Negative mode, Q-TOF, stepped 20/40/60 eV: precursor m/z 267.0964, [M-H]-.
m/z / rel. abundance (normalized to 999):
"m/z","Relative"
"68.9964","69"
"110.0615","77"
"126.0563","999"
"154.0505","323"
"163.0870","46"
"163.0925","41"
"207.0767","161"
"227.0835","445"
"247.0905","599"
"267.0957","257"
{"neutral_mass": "268.1035", "precursor_ion": "C10H14F3N2O3-", "formula": "C10H15F3N2O3", "smiles": "CN(CC(F)(F)F)C(=O)CN1CCCC1C(=O)O"}
